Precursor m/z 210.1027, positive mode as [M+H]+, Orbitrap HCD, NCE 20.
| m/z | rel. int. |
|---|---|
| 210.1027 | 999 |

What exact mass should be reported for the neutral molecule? 209.0953
Formula: C13H11N3
